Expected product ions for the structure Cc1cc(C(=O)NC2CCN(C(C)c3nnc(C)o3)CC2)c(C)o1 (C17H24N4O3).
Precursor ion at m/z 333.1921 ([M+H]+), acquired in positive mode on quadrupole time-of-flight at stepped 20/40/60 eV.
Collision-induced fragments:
SMALL (up to 5%) | 206.1181, 81.0345, 110.0970
MEDIUM (5 to 30%) | 192.1027
LARGE (over 30%) | 249.1615, 123.0447
